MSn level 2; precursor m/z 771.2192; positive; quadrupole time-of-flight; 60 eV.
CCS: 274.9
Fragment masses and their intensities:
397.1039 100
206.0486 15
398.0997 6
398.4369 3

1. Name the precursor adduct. [2M+Na]+
2. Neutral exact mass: 374.1146
3. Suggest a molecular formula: C18H19ClN4O3
4. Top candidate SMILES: c1nc(N2CCCC2)nc(C(=O)NCC(C(=O)O)c2ccccc2)c1Cl
